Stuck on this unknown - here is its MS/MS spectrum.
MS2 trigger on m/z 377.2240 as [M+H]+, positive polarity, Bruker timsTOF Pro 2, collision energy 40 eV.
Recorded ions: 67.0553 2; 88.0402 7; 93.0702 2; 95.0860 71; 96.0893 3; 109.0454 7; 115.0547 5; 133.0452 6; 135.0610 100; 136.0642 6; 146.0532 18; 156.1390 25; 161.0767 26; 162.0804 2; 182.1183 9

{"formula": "C21H29FN2O3", "smiles": "O=C(NC1CCOC(c2ccc(F)cc2)C1)N1CCOCC2(CCCC2)C1"}
